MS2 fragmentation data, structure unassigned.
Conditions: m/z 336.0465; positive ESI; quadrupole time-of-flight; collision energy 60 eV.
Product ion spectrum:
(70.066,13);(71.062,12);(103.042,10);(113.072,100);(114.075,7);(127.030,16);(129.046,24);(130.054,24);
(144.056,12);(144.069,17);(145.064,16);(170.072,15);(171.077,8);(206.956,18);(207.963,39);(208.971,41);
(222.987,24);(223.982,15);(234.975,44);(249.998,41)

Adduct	[M+H]+
Neutral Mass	335.0382
Precursor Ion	C13H15BrN5O+
Fragments	249.998 C10H9BrN3+; 208.971 C8H6BrN2+; 207.963 C8H5BrN2+; 206.956 C8H4BrN2+; 130.054 C8H6N2+; 129.046 C8H5N2+; 127.030 C8H3N2+; 113.072 C5H9N2O+
Formula	C13H14BrN5O
Rdbe	9
Name	1-{2-[(5-bromo-1,7-naphthyridin-8-yl)amino]ethyl}imidazolidin-2-one
Smiles	O=C1NCCN1CCNc1ncc(Br)c2cccnc12
